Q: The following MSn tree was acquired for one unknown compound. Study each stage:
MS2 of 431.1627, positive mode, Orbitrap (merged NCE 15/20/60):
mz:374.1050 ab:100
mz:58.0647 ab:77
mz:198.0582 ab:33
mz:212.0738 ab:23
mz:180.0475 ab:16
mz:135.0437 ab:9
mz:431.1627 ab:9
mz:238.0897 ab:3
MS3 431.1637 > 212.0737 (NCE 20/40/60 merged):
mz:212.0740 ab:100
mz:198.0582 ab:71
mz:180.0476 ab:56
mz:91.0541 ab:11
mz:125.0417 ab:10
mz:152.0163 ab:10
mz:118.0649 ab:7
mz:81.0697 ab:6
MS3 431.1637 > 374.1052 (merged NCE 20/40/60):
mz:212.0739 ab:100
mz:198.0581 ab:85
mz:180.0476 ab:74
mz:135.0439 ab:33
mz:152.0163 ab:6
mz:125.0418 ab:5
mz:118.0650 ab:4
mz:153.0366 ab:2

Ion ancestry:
C22H27N2O5S+ -(C12H13NO3)-> C10H14NO2S+
C22H27N2O5S+ -(C3H7N)-> C19H20NO5S+
- Anyone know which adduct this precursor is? [M+H]+
- State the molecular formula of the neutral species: C22H26N2O5S
- Structure, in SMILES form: COC(=O)c1c(NC(=O)Cc2ccc3c(c2)OCO3)sc2c1CC(C)(C)NC2(C)C
